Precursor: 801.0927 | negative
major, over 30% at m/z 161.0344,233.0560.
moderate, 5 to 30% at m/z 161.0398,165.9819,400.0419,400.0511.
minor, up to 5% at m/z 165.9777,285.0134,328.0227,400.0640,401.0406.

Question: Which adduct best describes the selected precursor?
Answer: [2M-H]-
Question: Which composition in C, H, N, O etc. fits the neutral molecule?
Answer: C18H15N3O4S2
Question: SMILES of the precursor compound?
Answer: O=C(O)CCNC(=O)c1ccc(NC(=O)c2cnc(-c3ccsc3)s2)cc1
Question: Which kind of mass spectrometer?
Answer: Bruker timsTOF Pro 2
Question: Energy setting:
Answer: 60 eV
Question: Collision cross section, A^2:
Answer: 282.6
